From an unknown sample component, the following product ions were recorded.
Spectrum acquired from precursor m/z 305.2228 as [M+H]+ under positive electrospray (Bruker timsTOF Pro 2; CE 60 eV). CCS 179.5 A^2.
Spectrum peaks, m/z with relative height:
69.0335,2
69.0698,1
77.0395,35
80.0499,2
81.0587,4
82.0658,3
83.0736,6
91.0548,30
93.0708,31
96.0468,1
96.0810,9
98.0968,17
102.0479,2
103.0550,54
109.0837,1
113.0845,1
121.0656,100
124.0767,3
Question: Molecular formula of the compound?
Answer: C18H28N2O2
Question: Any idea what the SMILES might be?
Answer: CC(C)Oc1ccc(CCNC(=O)C2CCN(C)C2C)cc1
Question: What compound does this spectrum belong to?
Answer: rac-(2R,3R)-1,2-dimethyl-N-{2-[4-(propan-2-yloxy)phenyl]ethyl}pyrrolidine-3-carboxamide
